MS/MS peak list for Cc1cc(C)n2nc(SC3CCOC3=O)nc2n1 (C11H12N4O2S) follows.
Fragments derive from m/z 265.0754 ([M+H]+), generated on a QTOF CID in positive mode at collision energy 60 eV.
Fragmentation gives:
strong (>30%): 107.062 134.072
medium (5-30%): 80.051 148.076 149.083 181.054
weak (<5%): 148.087 180.047
